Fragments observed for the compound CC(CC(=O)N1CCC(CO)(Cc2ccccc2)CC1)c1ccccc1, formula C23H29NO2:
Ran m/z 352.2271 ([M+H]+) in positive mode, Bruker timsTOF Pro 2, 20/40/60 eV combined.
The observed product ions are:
+++ (above 30% of base peak) | 105.0702 [C8H9+] / 206.1544 [C13H20NO+] / 352.2278 [C23H30NO2+]
++ (5-30%) | 77.0390 [C6H5+] / 79.0547 [C6H7+] / 91.0546 [C7H7+] / 103.0547 [C8H7+] / 188.1438 [C13H18N+]
+ (below 5%) | 96.0814 [C6H10N+] / 117.0703 [C9H9+] / 129.0701 [C10H9+]
